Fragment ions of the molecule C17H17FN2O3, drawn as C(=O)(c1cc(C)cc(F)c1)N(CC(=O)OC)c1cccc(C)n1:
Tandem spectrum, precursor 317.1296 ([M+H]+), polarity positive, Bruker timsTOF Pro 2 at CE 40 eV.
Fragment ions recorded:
- 83.029(5)
- 109.045(70) <C7H6F+>
- 137.040(100) <C8H6FO+>
- 150.072(3) <C9H9FN+>
CCS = 171.7
